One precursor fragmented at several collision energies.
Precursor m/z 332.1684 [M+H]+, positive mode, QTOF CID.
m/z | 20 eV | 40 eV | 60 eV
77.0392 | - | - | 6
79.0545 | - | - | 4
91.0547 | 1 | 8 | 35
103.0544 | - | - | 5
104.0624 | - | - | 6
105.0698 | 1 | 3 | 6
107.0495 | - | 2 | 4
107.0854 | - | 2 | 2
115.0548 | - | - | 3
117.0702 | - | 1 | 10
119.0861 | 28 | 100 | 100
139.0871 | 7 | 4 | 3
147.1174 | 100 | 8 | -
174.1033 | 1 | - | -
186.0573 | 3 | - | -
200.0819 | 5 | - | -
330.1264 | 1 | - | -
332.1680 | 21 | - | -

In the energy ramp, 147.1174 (C11H15+) starts as the base peak and 119.0861 (C9H11+) ends as it.
Fragments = 147.1174 C11H15+, 119.0861 C9H11+, 117.0702 C9H9+, 91.0547 C7H7+
Formula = C19H25NO2S
Name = [1-(2,4-dimethylphenyl)propan-2-yl][(4-methanesulfonylphenyl)methyl]amine
Smiles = c1(CNC(C)Cc2ccc(C)cc2C)ccc(S(C)(=O)=O)cc1
